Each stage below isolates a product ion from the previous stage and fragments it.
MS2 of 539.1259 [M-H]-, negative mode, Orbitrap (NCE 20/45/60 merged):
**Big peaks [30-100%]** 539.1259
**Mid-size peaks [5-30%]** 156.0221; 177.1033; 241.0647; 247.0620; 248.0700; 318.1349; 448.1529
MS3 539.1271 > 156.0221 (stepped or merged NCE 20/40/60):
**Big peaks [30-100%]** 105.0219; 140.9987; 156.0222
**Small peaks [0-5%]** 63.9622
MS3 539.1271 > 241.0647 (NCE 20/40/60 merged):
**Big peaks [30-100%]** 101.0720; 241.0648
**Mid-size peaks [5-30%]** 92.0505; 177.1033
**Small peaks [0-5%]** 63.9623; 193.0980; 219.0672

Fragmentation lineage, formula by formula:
C25H24ClN6O4S- -(C18H17N5O3S)-> C7H7ClNO-
Formula	C25H25ClN6O4S
Smiles	COc1ccc(Cl)c(Nc2nc3ccccc3nc2NS(=O)(=O)c2cccc(NC(=O)C(C)(C)N)c2)c1
Name	Pilaralisib
